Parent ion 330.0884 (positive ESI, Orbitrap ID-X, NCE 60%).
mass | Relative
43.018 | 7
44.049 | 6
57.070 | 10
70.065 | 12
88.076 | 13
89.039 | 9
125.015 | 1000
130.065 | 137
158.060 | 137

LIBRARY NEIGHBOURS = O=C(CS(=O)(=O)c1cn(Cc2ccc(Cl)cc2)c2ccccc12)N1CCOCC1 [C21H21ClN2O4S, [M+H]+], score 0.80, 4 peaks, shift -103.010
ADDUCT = [M+H]+
NEUTRAL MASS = 329.0819
FORMULA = C18H16ClNO3
GROUPS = lactam, ketone, alcohol, benzene ring, aryl chloride
SMILES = CC(=O)CC1(O)C(=O)N(Cc2ccccc2Cl)c2ccccc21
NAME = 1-(2-chlorobenzyl)-3-hydroxy-3-(2-oxopropyl)-1,3-dihydro-2H-indol-2-one
